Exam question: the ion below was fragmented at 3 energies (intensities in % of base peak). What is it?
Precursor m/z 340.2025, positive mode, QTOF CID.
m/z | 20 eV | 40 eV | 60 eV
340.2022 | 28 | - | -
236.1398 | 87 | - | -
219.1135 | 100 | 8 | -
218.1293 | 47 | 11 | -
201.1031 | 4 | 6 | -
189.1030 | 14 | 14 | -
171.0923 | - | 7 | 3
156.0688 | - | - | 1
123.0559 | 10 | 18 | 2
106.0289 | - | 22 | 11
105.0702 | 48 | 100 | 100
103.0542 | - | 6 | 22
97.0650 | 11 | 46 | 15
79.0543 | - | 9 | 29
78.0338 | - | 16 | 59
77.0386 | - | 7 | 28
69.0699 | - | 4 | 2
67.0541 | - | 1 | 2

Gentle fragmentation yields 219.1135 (C12H15N2O2+) as the main ion, while stronger fragmentation makes 105.0702 (C8H9+) the main ion.
Q: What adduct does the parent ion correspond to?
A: [M+H]+
Q: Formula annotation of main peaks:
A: 236.1398 C12H18N3O2+, 219.1135 C12H15N2O2+, 218.1293 C12H16N3O+, 189.1030 C11H13N2O+, 123.0559 C6H7N2O+, 106.0289 C6H4NO+, 105.0702 C8H9+, 103.0542 C8H7+
Q: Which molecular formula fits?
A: C20H25N3O2
Q: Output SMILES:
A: c1cccc(C(C)NC2(CNC(=O)c3ccccn3)CCOCC2)c1
